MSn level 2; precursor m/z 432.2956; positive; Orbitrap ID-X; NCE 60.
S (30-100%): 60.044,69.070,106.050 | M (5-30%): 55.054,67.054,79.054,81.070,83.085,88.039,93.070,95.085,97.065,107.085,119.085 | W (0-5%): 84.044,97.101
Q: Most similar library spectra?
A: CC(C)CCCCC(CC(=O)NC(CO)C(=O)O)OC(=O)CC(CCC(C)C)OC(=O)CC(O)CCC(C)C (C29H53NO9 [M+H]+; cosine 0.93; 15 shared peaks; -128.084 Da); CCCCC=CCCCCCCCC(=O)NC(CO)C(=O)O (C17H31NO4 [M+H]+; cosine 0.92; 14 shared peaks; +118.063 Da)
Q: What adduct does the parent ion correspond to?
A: [M+H]+
Q: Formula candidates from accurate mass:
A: C22H41NO7 (0.0 ppm), C21H36F3N5O (+2.6 ppm), C23H42FNO3S (+3.2 ppm), C15H38FN7O6 (+3.6 ppm), C19H41N7S2 (+4.3 ppm); 16 CHNOPSFCl formulas within 5 ppm
Q: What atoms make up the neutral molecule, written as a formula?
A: C22H41NO7
Q: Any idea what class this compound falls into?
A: Organic acids and derivatives > Carboxylic acids and derivatives > Amino acids, peptides, and analogues
Q: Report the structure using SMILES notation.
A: CCC(C)CCC(O)CC(=O)OC(CCCCC(C)C)CC(=O)NC(CO)C(=O)O
